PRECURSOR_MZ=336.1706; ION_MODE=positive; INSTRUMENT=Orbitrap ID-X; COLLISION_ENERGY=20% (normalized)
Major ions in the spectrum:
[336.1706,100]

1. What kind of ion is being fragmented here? [M+H]+
2. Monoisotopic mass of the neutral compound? 335.1634
3. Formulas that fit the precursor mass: C20H21N3O2 (-0.2 ppm), C14H26ClF4NO (-1.7 ppm), C12H25N5O4S (+1.8 ppm), C15H24F3N3S (-2.9 ppm), C8H24F2N7O3P (-3.9 ppm); 18 CHNOPSFCl formulas within 5 ppm
4. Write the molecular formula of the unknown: C20H21N3O2
5. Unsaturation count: 12
